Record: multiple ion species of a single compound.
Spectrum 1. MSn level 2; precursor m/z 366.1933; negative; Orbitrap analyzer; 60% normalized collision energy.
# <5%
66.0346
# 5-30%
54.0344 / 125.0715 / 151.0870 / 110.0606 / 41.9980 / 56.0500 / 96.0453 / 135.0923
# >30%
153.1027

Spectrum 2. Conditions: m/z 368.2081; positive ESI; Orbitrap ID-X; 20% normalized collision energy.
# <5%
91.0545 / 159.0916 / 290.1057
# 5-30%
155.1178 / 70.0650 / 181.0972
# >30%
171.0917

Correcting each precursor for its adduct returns 367.2006 from 366.1933 as [M-H]-; 367.2008 from 368.2081 as [M+H]+.
{"formula": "C20H25N5O2", "fragments": "from the [M+H]+ precursor, 181.0972 C9H13N2O2+; 171.0917 C11H11N2+; 155.1178 C8H15N2O+; 91.0545 C7H7+; 70.0650 C4H8N+", "smiles": "O=C(NC1CC1)C1CCCN1C(=O)NCc1cnn(Cc2ccccc2)c1"}
